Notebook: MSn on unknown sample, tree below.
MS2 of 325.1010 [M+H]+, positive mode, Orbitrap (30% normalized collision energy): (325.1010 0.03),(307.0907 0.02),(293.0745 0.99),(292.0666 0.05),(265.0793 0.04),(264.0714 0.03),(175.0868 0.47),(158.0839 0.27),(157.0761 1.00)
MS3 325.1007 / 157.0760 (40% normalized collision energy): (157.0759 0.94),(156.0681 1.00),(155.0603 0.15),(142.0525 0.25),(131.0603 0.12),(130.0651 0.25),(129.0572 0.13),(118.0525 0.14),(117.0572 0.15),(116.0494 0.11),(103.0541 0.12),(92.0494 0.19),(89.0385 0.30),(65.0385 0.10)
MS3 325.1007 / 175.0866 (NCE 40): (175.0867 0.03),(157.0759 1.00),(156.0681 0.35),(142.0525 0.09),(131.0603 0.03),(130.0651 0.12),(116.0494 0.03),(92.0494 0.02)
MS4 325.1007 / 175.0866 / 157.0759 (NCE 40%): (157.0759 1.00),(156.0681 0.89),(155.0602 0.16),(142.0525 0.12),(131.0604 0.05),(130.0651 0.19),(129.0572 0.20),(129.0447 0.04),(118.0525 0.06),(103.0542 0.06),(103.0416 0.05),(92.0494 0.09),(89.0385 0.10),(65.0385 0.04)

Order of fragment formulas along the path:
C18H17N2O2S+, minus C8H8O2S gives C10H9N2+
1. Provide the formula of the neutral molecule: C18H16N2O2S
2. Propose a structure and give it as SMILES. COC(=O)c1ccccc1SCc1nc2ccccc2nc1C
